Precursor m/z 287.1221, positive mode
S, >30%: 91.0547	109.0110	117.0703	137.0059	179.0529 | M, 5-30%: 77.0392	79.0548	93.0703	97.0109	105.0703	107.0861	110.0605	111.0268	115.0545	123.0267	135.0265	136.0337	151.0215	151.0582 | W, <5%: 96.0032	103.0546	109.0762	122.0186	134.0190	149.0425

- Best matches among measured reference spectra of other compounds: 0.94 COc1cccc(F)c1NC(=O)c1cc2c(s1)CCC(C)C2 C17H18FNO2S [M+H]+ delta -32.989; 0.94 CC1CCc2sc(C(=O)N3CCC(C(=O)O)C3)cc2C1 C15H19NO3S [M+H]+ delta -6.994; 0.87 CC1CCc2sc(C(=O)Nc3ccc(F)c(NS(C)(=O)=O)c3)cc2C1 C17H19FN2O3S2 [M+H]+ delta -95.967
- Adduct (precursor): [M+H]+
- Neutral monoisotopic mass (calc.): 286.1140
- Possible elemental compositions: C11H21F2O4P (+0.9 ppm), C16H18N2OS (+2.9 ppm), C21H15F (-3.3 ppm), C18H19ClO (+8.3 ppm); 32 CHNOPSFCl formulas within 10 ppm
- Which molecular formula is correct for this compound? C16H18N2OS
- Which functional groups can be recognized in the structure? amide; pyridine; thiophene
- Best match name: 5-methyl-N-(3-methylpyridin-4-yl)-4,5,6,7-tetrahydro-1-benzothiophene-2-carboxamide
- Inferred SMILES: Cc1cnccc1NC(=O)c1cc2c(s1)CCC(C)C2
- Instrument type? Bruker timsTOF Pro 2
- Which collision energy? 60 eV
